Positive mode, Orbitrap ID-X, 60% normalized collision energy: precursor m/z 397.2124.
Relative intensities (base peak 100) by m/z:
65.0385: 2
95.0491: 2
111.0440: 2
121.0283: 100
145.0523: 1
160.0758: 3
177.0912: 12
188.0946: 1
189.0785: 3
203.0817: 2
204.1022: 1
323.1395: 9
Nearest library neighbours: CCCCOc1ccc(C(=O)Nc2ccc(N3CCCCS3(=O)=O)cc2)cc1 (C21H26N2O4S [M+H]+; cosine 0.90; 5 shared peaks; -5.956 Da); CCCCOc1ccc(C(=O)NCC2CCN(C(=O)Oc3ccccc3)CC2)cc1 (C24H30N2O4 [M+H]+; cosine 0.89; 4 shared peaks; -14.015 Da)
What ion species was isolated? [M+H]+
Formula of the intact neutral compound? C23H28N2O4
Assigned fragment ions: 323.1395 C19H19N2O3+, 177.0912 C11H13O2+, 121.0283 C7H5O2+
Give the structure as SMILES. CCCCOc1ccc(C(=O)Nc2ccc(OC)c(N3CCCCC3=O)c2)cc1
